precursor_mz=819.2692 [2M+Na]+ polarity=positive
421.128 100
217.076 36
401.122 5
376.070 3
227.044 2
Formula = C20H19FN4O4
Precursor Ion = C40H38F2N8NaO8+
Smiles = CN(C)C(=O)c1cc(NCc2noc(C3COc4ccccc4O3)n2)ccc1F
Instrument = Bruker timsTOF Pro 2
Collision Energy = 40 eV
Ccs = 257.4
